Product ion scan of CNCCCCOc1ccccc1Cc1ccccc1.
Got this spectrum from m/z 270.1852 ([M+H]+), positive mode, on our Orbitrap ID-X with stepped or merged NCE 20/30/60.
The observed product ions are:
44.0493 (35), 55.0540 (3), 86.0962 (100), 91.0539 (33), 107.0489 (6), 197.0959 (7), 239.1427 (8), 270.1846 (45)
